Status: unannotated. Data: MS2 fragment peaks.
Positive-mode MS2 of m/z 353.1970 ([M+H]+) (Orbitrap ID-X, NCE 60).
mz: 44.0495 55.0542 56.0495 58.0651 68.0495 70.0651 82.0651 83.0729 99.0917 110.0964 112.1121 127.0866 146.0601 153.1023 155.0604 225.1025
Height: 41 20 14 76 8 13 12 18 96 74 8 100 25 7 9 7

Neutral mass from [M+H]+: 353.1970 - 1.0073 = 352.1897 Da.
The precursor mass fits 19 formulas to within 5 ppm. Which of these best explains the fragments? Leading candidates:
C10H22F2N10O2 +0.6 ppm, 94%
C20H24N4O2 -0.6 ppm, 100%
C13H21FN10O +3.8 ppm, 100%
C17H25FN4O3 -3.8 ppm, 97%
Coverage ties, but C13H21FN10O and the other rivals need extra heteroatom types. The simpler C20H24N4O2 is right (-0.6 ppm; RDBE 11).
Top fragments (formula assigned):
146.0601 C9H8NO+, loss of C11H17N3O
127.0866 C6H11N2O+, loss of C14H14N2O
110.0964 C7H12N+, loss of C13H13N3O2
99.0917 C5H11N2+, loss of C15H14N2O2
58.0651 C3H8N+, loss of C17H17N3O2
55.0542 C4H7+, loss of C16H18N4O2
44.0495 C2H6N+, loss of C18H19N3O2
Substructures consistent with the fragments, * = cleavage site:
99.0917 *NC1CCN(*)CC1
58.0651 *CCN(*)C
Best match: CN1CCC(N2CCC(NC(=O)c3nccc4ccccc34)CC2)C1=O [C20H24N4O2]
